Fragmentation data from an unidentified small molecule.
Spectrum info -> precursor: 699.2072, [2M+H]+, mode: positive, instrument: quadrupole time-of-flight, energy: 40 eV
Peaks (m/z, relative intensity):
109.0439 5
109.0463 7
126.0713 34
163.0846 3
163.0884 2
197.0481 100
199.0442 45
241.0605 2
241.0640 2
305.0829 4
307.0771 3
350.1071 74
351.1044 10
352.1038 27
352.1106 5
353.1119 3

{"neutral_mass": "349.0993", "precursor_ion": "C34H35Cl2F2N6O4+", "fragments": "126.0713 C7H9FN+, 109.0439 C7H6F+", "formula": "C17H17ClFN3O2", "groups": "amide, aniline nitrogen, benzene ring, aryl fluoride, aryl chloride", "smiles": "c1(F)ccccc1CNC(=O)CNc1ccc(NC(C)=O)cc1Cl"}
